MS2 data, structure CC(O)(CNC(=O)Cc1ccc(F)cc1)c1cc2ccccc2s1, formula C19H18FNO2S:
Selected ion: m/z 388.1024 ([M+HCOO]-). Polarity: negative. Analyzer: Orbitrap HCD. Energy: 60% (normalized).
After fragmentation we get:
above 30% of base peak: 44.9977 / 70.0292 / 98.0241 / 109.0452 / 133.0110. 5-30%: 41.9980 / 135.0245 / 208.0770.
